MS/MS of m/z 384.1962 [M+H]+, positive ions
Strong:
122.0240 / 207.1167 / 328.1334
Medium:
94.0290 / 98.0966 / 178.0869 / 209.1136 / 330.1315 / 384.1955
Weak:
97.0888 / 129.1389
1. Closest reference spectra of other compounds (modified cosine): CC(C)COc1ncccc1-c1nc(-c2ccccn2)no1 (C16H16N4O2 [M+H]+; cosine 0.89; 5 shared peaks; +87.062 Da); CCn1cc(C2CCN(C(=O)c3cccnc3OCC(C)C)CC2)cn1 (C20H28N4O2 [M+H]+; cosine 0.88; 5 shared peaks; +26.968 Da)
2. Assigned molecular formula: C18H29N3O4S
3. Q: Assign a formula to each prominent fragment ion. 328.1334 C14H22N3O4S+, 178.0869 C10H12NO2+, 122.0240 C6H4NO2+, 98.0966 C6H12N+, 94.0290 C5H4NO+
4. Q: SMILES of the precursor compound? CC(C)COc1ncccc1C(=O)N1CCCC(CN(C)S(C)(=O)=O)C1
5. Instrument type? Bruker timsTOF Pro 2
6. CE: stepped 20/40/60 eV
7. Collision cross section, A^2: 183.7
